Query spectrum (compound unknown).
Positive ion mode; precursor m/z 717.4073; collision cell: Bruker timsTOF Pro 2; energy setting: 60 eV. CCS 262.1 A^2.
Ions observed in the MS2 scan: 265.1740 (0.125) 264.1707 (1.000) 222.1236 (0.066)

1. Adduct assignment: [2M+H]+
2. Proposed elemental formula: C19H26N4O3
3. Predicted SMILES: COC1CC(COc2cccnc2)N(C(=O)c2cnn(C(C)C)c2C)C1
4. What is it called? 3-{[(2S,4R)-4-methoxy-1-[5-methyl-1-(propan-2-yl)-1H-pyrazole-4-carbonyl]pyrrolidin-2-yl]methoxy}pyridine
